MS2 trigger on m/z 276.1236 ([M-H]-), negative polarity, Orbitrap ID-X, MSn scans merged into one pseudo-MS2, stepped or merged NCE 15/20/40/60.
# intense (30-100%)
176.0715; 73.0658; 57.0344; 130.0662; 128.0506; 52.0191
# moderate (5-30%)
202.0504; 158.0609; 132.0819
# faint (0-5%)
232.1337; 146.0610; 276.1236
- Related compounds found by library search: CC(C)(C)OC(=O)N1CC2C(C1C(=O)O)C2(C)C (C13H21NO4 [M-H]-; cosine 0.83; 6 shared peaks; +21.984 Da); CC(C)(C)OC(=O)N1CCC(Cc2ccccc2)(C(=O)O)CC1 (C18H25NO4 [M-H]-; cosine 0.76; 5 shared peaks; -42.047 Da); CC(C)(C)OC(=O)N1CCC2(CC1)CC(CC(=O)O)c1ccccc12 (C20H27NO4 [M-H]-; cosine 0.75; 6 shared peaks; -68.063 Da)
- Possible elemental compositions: C10H20ClN5O2 (+1.2 ppm), C15H19NO4 (-1.9 ppm), C8H16FN7O3 (+3.6 ppm); 9 CHNOPSFCl formulas within 5 ppm
- Molecular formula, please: C15H19NO4
- Precursor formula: C15H18NO4-
- Annotate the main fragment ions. 176.0715 C10H10NO2-; 130.0662 C9H8N-; 128.0506 C9H6N-; 73.0658 C4H9O-; 57.0344 C3H5O-
- Structure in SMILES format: CC(C)(C)OC(=O)N1c2ccccc2CCC1C(=O)O
